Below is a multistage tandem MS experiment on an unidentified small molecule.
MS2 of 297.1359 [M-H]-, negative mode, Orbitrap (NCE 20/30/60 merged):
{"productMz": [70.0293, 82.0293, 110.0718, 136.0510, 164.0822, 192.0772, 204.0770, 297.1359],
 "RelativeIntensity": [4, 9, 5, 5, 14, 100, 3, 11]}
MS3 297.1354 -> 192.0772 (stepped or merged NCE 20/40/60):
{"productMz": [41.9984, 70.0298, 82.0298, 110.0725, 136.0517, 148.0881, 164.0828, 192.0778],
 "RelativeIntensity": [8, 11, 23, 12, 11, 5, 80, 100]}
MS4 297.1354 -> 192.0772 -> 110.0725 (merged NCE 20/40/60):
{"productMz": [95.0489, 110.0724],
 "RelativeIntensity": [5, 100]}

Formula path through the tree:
C16H17N4O2- -(C7H7N)-> C9H10N3O2- -(C4H2O2)-> C5H8N3-
FORMULA	C16H18N4O2
SMILES	Cc1n[nH]c(C)c1NC(=O)C1CC(=O)N(c2ccccc2)C1
